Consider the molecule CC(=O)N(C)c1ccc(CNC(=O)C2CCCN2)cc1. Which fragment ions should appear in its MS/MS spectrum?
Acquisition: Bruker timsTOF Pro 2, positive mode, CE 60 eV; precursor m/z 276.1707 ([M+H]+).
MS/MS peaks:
strong (>30%): 120.081 [C8H10N+]
medium (5-30%): 77.039 [C6H5+] 91.055 [C7H7+] 119.074 [C8H9N+]
weak (<5%): 70.066 [C4H8N+]
CCS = 159.5
